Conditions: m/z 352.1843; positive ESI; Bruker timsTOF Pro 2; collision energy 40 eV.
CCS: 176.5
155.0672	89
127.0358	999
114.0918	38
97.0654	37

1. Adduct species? [M+H]+
2. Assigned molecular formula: C18H23F2N3O2
3. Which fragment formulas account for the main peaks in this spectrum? 155.0672 C9H9F2+; 127.0358 C7H5F2+; 114.0918 C6H12NO+; 97.0654 C6H9O+
4. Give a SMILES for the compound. CCC(NC(c1nc(C)no1)C1CCOCC1)c1ccc(F)cc1F
